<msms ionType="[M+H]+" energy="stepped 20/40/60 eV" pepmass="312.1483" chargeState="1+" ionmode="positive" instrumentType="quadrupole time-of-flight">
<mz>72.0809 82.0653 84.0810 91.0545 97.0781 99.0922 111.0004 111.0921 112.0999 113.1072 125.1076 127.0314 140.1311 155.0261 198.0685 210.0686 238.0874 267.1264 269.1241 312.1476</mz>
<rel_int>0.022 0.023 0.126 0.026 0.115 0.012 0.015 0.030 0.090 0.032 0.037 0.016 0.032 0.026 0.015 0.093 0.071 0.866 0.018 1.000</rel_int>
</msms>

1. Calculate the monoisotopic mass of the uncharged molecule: 311.1401
2. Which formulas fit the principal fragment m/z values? 267.1264 C14H20ClN2O+; 210.0686 C11H13ClNO+; 112.0999 C6H12N2+; 97.0781 C5H9N2+; 84.0810 C5H10N+
3. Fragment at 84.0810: C5H10N+
4. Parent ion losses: CH3NO (formamide (or NH3 + CO)) to 267.1264
5. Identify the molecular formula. C15H22ClN3O2
6. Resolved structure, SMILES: CC(C(N)=O)N1CCN(CCOc2ccc(Cl)cc2)CC1
